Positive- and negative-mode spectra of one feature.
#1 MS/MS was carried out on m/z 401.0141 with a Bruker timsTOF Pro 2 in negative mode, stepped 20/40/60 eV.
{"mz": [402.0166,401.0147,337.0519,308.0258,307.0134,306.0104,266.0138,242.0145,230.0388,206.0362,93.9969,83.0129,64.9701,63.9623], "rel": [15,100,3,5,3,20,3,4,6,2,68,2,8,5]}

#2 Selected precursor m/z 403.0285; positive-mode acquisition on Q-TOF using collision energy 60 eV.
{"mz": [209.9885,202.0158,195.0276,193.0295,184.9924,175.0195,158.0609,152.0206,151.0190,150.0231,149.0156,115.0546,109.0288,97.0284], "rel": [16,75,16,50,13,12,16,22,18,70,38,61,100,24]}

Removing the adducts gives 402.0214 from 401.0141 as [M-H]-; 402.0212 from 403.0285 as [M+H]+.
Formula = C16H16Cl2N2O4S
Fragments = from the [M-H]- precursor, 308.0258 C15H12Cl2NO2-, 306.0104 C15H10Cl2NO2-, 93.9969 CH4NO2S-, 64.9701 HO2S-, 63.9623 O2S-
Smiles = CNS(=O)(=O)c1cc(C(=O)N2CCc3c(Cl)cc(Cl)cc3C2)c(C)o1
